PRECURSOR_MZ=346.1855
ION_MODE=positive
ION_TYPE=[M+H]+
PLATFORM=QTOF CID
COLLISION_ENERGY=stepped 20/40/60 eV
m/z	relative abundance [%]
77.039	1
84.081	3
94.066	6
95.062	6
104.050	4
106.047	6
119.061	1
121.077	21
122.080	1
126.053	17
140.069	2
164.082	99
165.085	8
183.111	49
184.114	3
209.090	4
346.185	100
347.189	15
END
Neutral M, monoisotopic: 345.1776. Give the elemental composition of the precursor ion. C15H23F3N5O+. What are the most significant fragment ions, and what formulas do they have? 183.111 C7H14F3N2+; 164.082 C8H10N3O+; 126.053 C4H7F3N+. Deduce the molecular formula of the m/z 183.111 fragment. C7H14F3N2+. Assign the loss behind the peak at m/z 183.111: C8H9N3O. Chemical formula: C15H22F3N5O. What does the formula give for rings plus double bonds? 6. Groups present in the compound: tertiary amine; urea; piperazine; imidazole; trifluoromethyl. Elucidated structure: CC1CN(C(=O)NC2CCc3[nH]cnc3C2)CCN1CC(F)(F)F. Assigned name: 3-methyl-N-(4,5,6,7-tetrahydro-1H-1,3-benzodiazol-5-yl)-4-(2,2,2-trifluoroethyl)piperazine-1-carboxamide.
